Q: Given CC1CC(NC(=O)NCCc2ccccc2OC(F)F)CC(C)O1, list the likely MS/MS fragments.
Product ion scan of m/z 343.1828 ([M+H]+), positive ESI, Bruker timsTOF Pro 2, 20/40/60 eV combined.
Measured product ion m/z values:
30-100% at m/z 69.0702,113.0963,121.0651,130.1230,148.0761,168.0823,231.0941,343.1825.
5-30% at m/z 77.0388,103.0544,120.0812,164.0712.
